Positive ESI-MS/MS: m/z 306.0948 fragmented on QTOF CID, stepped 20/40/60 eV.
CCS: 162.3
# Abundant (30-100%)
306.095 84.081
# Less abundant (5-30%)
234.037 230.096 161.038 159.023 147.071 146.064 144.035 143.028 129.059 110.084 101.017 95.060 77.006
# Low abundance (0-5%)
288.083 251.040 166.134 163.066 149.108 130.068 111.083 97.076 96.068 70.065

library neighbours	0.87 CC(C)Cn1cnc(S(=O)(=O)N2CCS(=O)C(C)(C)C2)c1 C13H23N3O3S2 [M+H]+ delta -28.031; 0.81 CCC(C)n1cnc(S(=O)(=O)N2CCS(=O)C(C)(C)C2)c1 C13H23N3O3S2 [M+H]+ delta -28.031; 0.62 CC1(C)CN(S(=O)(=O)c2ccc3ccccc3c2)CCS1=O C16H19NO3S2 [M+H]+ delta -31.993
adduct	[M+H]+
formula	C11H19N3O3S2
precursor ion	C11H20N3O3S2+
fragments	234.037 C7H12N3O2S2+, 230.096 C9H16N3O2S+, 159.023 C5H7N2O2S+, 147.071 C6H13NOS+, 146.064 C6H12NOS+, 143.028 C5H7N2OS+, 101.017 C3H5N2S+, 84.081 C5H10N+
rdbe	4
groups	sulfonamide, imidazole
smiles	Cc1nc(S(=O)(=O)N2CCS(=O)C(C)(C)C2)cn1C
name	4-[(1,2-dimethyl-1H-imidazol-4-yl)sulfonyl]-2,2-dimethyl-1lambda4-thiomorpholin-1-one
